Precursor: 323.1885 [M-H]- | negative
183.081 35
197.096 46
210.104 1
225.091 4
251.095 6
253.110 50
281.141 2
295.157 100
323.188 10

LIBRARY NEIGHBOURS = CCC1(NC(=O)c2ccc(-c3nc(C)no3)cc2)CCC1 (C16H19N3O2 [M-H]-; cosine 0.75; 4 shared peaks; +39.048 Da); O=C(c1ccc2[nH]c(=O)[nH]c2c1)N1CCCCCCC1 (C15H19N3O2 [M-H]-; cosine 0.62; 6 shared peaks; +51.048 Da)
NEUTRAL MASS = 324.1950
CANDIDATE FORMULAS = C19H24N4O (+2.4 ppm), C17H29N2O2P (-2.7 ppm), C19H32S2 (+3.8 ppm), C17H34Cl2O (-8.9 ppm); 24 CHNOPSFCl formulas within 10 ppm
FORMULA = C19H24N4O
SMILES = CC(C)N(C(=O)c1ccc(-c2nc(C3CC3)n[nH]2)cc1)C1CCC1
INSTRUMENT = Bruker timsTOF Pro 2
COLLISION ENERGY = 40 eV
CCS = 194.0
